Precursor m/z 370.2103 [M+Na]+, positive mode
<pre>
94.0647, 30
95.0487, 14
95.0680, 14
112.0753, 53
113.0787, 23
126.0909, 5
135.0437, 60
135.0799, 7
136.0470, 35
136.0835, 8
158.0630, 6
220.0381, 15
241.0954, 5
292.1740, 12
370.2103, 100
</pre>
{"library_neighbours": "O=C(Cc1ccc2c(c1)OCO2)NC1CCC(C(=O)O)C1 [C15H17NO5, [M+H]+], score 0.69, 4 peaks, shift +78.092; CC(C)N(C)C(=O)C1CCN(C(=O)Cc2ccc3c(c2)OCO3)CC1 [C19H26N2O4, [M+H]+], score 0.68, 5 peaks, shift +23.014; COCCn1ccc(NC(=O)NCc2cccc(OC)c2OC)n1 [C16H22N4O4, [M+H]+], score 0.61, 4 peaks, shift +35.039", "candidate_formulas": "C19H29N3O3 (+0.5 ppm), C14H29F4N3O2 (+4.3 ppm), C18H34ClNO3 (-4.7 ppm); 11 CHNOPSFCl formulas within 5 ppm", "formula": "C19H29N3O3", "fragments": "135.0437 C8H7O2+; 112.0753 C6H10NO+; 94.0647 C6H8N+", "diagnostic_ions": "135.0437 = methylenedioxybenzyl or methoxybenzoyl", "smiles": "CCN(CC)C(=O)CN1CCCN(C(=O)c2ccccc2OC)CC1", "instrument": "Orbitrap ID-X", "collision_energy": "stepped or merged NCE 20/45/60"}
